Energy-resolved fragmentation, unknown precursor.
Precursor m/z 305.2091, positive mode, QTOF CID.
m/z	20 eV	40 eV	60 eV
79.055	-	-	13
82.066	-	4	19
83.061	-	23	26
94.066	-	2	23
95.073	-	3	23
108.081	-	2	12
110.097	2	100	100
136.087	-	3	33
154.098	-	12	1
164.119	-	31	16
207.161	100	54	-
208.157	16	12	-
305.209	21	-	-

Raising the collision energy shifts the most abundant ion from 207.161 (C11H19N4+) to 110.097 (C7H12N+).
Which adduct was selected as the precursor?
[M+H]+
Deduce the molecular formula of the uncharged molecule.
C15H24N6O
Structure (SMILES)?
CCc1noc(CN2CCCC(Cn3nc(C)nc3C)C2)n1
